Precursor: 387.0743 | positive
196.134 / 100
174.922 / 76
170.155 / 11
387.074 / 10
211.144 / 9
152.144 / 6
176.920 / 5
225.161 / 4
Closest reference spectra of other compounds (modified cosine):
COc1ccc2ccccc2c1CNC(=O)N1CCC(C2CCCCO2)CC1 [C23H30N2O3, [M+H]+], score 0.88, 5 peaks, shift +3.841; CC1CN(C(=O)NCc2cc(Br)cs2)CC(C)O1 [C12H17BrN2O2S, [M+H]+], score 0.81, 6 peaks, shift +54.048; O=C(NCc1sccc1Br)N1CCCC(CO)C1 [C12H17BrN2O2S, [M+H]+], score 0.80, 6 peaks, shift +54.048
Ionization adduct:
[M+H]+
Monoisotopic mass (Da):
386.0664
Formula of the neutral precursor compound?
C16H23BrN2O2S
Exercise: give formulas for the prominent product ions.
211.144 C11H19N2O2+, 196.134 C11H18NO2+, 174.922 C5H4BrS+, 170.155 C10H20NO+, 152.144 C10H18N+
Deduced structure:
O=C(NCc1ccc(Br)s1)N1CCC(C2CCCCO2)CC1
MS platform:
Bruker timsTOF Pro 2
Which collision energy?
20 eV
CCS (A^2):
185.1
